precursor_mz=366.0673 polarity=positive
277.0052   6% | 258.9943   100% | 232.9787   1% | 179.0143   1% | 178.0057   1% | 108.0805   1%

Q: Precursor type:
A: [M+H]+
Q: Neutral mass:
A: 365.0601
Q: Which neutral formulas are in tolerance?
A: C16H16ClN3O3S (-0.2 ppm), C11H13F2N5O5S (-1.4 ppm), C14H12FN5O4S (+1.7 ppm); 66 CHNOPSFCl formulas within 5 ppm
Q: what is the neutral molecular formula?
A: C16H16ClN3O3S
Q: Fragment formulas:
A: 258.9943 C9H8ClN2O3S+
Q: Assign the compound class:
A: Organoheterocyclic compounds > Diazanaphthalenes > Benzodiazines
Q: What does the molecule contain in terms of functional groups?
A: lactam; aniline nitrogen; sulfonamide; benzene ring; aryl chloride
Q: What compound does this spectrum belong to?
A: BIDD:GT0410
Q: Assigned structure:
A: c1(N2C(=O)c3cc(S(N)(=O)=O)c(Cl)cc3NC2C)ccccc1C
Q: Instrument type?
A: Orbitrap ID-X
Q: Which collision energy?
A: NCE 30
